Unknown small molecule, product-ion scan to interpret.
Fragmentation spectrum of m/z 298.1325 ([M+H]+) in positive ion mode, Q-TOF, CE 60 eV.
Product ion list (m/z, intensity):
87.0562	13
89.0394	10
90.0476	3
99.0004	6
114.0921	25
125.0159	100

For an [M+H]+ ion, the uncharged species has mass 298.1325 - 1.0073 = 297.1252 Da.
Formula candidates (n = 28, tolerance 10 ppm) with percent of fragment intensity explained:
C9H17F2N5O4 +1.2 ppm, 100%
C12H19N5O2S -2.4 ppm, 100%
C14H20ClN3O2 +2.8 ppm, 100%
C13H20N3O3P +3.4 ppm, 100%
C12H16FN5O3 +5.1 ppm, 100%
While C14H20ClN3O2 and C9H17F2N5O4 explain an equal share of the peaks, the assignment goes to C14H20ClN3O2 (+2.8 ppm, RDBE 6).
Here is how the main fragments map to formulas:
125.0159 C7H6Cl+, loss of C7H15N3O2; chlorobenzyl
114.0921 C6H12NO+, loss of C8H9ClN2O
89.0394 C7H5+, loss of C7H16ClN3O2
87.0562 C3H7N2O+, loss of C11H14ClNO
The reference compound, c1(CNC(=O)NCCNC(=O)C(C)C)ccccc1Cl, has the formula C14H20ClN3O2.
